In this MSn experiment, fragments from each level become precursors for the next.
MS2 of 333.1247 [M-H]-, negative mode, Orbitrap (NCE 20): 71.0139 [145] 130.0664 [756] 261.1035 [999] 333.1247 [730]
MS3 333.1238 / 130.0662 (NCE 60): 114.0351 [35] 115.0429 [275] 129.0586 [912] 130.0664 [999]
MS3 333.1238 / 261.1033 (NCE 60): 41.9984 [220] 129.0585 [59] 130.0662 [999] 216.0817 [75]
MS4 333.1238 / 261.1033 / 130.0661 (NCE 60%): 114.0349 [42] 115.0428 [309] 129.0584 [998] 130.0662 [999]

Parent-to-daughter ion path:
C20H17N2O3-, minus C11H9NO3 gives C9H8N-
C20H17N2O3-, minus C3H4O2 gives C17H13N2O-, minus C8H5NO gives C9H8N-
1. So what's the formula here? C20H18N2O3
2. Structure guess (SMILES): Cc1[nH]c2ccccc2c1C1c2ccccc2C(=O)N1CCC(=O)O
